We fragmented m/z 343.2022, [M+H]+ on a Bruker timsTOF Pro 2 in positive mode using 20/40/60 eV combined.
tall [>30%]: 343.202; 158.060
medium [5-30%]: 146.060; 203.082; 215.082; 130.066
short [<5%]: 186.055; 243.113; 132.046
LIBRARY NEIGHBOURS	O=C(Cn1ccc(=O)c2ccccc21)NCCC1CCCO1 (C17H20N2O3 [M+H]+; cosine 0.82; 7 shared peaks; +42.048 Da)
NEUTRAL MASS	342.1943
FORMULA	C20H26N2O3
FRAGMENTS	215.082 C12H11N2O2+, 203.082 C11H11N2O2+, 186.055 C11H8NO2+, 158.060 C10H8NO+, 146.060 C9H8NO+, 130.066 C9H8N+
SMILES	CC(C)(C)C1OCCC1CNC(=O)Cn1ccc(=O)c2ccccc21
